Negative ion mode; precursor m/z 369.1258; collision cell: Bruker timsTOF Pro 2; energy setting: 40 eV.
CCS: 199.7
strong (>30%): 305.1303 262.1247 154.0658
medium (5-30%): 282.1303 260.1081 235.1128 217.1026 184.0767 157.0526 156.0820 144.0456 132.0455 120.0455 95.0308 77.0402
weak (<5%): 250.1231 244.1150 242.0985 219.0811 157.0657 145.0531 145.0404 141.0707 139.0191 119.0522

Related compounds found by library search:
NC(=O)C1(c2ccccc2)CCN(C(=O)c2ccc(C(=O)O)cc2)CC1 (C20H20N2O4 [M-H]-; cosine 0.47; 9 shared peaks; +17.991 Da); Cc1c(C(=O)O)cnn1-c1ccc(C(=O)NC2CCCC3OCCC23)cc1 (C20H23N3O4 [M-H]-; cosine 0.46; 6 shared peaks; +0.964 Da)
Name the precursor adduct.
[M-H]-
Formulas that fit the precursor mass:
C20H19FN2O4 (+0.5 ppm), C13H16F2N8O3 (+4.7 ppm), C18H24F2N2S2 (-4.9 ppm), C15H28ClO6P (+5.1 ppm), C18H16F2N6O (-6.2 ppm); 106 CHNOPSFCl formulas within 10 ppm
Molecular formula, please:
C20H19FN2O4
What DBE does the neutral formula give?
12
Please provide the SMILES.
NC(=O)C1(c2ccccc2)CCN(C(=O)c2ccc(C(=O)O)cc2F)CC1
